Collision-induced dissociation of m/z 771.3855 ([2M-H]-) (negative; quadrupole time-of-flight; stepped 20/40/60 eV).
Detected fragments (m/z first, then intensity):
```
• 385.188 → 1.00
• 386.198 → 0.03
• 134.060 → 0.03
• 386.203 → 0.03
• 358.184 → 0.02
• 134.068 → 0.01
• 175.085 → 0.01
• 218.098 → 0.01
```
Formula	C20H26N4O4
Fragments	385.188 C20H25N4O4-, 134.060 C8H8NO-
Smiles	Cc1noc2nc(C(C)C)cc(C(=O)NC3CCC(=O)NC3C3CCCO3)c12
